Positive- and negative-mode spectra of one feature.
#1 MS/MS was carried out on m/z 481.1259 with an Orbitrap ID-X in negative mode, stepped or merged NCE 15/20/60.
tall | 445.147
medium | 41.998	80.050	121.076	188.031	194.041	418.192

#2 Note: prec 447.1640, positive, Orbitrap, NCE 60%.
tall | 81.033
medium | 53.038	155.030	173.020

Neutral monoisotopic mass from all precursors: 446.1565 from 481.1259 as [M+Cl]-; 446.1567 from 447.1640 as [M+H]+.
Formula: C22H21F3N4O3
Fragments: from the [M+Cl]- precursor, 80.050 C5H6N-, 41.998 CNO-
Smiles: O=C(NCc1ccco1)c1cc(C2CCN(C(=O)c3cccc(C(F)(F)F)c3)CC2)[nH]n1
